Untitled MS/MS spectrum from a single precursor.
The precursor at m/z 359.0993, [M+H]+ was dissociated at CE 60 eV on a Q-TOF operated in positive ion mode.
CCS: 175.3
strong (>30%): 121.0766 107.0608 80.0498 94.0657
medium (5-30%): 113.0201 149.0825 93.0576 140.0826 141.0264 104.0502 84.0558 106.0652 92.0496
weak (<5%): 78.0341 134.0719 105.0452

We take [M+H]+, so the intact neutral weighs 359.0993 - 1.0073 = 358.0920 Da.
Mass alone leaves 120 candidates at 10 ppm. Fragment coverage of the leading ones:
C14H14ClF3N6 -0.1 ppm, 100%
C17H18N4OS2 -0.5 ppm, 100%
C17H10N8O2 -1.8 ppm, 100%
C16H14N4O6 +1.9 ppm, 100%
C14H16F2N4O3S +2.5 ppm, 100%
The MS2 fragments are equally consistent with C14H16F2N4O3S and with C17H10N8O2; C14H16F2N4O3S is the formula (+2.5 ppm, RDBE 8).
Annotated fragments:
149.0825 C7H9N4+, loss of C7H8F2O3S
121.0766 C7H9N2+, loss of C7H8F2N2O3S
113.0201 C6H3F2+, loss of C8H14N4O3S
107.0608 C6H7N2+, loss of C8H10F2N2O3S
80.0498 C5H6N+, loss of C9H11F2N3O3S
Substructure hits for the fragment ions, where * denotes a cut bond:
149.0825 *C1CN(*)CC1c1cn(C)nn1
113.0201 *c1cccc(F)c1F
These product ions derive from COC1CN(S(=O)(=O)c2cccc(F)c2F)CC1c1cn(C)nn1, molecular formula C14H16F2N4O3S.
